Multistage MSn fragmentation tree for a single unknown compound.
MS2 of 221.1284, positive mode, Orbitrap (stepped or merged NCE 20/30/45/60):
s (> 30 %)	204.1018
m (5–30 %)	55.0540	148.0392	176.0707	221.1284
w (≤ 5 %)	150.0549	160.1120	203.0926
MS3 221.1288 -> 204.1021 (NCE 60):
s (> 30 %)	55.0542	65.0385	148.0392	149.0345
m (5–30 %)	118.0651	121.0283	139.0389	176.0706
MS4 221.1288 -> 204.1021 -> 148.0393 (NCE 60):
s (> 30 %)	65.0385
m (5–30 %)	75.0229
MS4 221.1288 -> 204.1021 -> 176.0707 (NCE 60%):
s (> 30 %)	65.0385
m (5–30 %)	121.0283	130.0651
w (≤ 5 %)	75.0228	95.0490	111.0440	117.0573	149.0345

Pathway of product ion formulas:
C12H17N2O2+ -(H3N)-> C12H14NO2+ -(C4H8)-> C8H6NO2+
C12H17N2O2+ -(H3N)-> C12H14NO2+ -(C2H4)-> C10H10NO2+
1. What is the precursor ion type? [M+H]+
2. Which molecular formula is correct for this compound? C12H16N2O2
3. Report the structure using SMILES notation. NC1CCN(c2ccc(C(=O)O)cc2)CC1
